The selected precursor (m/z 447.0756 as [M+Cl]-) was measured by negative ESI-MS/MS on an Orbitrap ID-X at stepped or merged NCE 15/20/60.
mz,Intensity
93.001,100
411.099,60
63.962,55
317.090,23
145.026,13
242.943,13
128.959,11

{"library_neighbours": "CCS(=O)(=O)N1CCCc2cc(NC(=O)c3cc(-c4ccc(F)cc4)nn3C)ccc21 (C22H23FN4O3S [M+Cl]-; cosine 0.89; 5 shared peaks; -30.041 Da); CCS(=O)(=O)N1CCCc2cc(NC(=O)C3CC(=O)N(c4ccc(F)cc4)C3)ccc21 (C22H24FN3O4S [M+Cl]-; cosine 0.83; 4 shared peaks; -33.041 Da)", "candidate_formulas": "C16H24Cl2F2N4S (-1.2 ppm), C19H19F3N2O3S (-1.6 ppm), C12H16F4N8O2S (+2.2 ppm); 124 CHNOPSFCl formulas within 5 ppm", "formula": "C19H19F3N2O3S", "fragments": "411.099 C19H18F3N2O3S-, 93.001 C2H5O2S-, 63.962 O2S-", "smiles": "CCS(=O)(=O)N1CCCc2cc(NC(=O)c3ccccc3C(F)(F)F)ccc21"}
